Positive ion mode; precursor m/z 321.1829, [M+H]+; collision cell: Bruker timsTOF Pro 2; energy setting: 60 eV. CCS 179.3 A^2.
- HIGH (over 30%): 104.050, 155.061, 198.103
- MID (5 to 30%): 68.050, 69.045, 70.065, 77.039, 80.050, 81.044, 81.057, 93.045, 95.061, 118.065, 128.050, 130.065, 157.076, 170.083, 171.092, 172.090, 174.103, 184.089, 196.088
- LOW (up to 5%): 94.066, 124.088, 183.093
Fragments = 198.103 C12H12N3+, 196.088 C12H10N3+, 184.089 C11H10N3+, 157.076 C10H9N2+, 155.061 C10H7N2+, 95.061 C5H7N2+, 93.045 C5H5N2+, 77.039 C6H5+
Formula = C18H20N6
Smiles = c1ccccc1-c1nccc(N2CCn3c(nnc3C(C)C)C2)n1
